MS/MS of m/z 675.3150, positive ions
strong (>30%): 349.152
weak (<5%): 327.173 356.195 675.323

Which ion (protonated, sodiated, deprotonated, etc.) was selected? [2M+Na]+. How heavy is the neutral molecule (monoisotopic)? 326.1630. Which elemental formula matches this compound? C19H22N2O3. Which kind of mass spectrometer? Bruker timsTOF Pro 2. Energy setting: stepped 20/40/60 eV. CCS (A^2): 256.4.
